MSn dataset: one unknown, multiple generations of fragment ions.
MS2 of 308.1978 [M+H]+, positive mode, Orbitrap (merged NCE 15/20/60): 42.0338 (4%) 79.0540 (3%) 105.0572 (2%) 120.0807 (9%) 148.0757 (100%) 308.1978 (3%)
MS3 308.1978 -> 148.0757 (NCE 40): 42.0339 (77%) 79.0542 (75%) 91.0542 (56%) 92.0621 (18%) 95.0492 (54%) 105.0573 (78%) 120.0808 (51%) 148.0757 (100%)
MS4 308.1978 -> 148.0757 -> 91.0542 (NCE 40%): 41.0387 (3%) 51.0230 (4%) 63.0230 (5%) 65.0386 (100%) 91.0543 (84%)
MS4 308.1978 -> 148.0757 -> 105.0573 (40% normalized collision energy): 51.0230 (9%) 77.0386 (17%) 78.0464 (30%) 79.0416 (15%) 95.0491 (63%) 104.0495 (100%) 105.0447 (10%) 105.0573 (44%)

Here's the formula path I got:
C16H26N3O3+ -(C7H16N2O2)-> C9H10NO+ -(C2H3NO)-> C7H7+
C16H26N3O3+ -(C7H16N2O2)-> C9H10NO+ -(C2H3O)-> C7H7N+
formula	C16H25N3O3
class	Benzenoids > Benzene and substituted derivatives > Benzoic acids and derivatives
smiles	CN(C)c1ccc(C(=O)NCCCCCCC(=O)NO)cc1
